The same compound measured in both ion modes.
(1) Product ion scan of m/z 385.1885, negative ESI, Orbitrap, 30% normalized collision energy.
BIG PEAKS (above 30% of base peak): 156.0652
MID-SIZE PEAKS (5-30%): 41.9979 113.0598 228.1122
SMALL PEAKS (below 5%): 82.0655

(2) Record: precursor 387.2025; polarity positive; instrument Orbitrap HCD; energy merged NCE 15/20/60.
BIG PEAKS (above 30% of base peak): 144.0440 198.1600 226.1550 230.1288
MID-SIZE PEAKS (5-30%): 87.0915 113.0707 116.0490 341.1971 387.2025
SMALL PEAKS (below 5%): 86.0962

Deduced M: 386.1958 from 385.1885 as [M-H]-, 386.1952 from 387.2025 as [M+H]+.
From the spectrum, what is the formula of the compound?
C20H26N4O4
Which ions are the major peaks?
from the [M+H]+ precursor, 230.1288 C13H16N3O+; 226.1550 C11H20N3O2+; 198.1600 C10H20N3O+; 144.0440 C9H6NO+; 87.0915 C4H11N2+
Deduced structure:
CCC(C)C(NC(=O)N1CCN(C(=O)c2cc3ccccc3[nH]2)CC1)C(=O)O
